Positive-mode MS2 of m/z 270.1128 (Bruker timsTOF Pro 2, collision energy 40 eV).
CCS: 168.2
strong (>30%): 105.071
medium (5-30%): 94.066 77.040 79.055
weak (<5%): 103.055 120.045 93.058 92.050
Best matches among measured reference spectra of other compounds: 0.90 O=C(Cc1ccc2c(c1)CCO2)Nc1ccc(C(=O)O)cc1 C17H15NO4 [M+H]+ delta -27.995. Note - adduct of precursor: [M+H]+. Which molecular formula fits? C16H15NO3. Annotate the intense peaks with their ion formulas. 105.071 C8H9+; 94.066 C6H8N+; 77.040 C6H5+. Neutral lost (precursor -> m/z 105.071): C8H7NO3. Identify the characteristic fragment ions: 77.040 = phenyl. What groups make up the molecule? carboxylic acid; amide; benzene ring. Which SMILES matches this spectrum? Cc1ccc(CC(=O)Nc2ccc(C(=O)O)cc2)cc1.
